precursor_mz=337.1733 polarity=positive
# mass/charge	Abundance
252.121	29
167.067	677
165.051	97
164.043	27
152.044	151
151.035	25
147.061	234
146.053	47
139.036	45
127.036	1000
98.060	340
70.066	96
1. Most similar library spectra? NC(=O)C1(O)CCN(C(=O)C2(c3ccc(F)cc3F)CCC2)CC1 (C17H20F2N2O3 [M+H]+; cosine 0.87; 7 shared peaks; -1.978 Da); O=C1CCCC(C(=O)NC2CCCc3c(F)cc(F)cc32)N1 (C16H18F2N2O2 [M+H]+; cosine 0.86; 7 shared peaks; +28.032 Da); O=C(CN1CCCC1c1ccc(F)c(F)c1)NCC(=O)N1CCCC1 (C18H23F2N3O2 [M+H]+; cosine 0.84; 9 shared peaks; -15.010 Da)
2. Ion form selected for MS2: [M+H]+
3. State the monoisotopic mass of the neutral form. 336.1649
4. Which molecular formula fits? C18H22F2N2O2
5. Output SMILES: CCC(=O)N1CCC(C(=O)N2CCCC2c2ccc(F)c(F)c2)C1
6. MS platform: Bruker timsTOF Pro 2
7. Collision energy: 60 eV
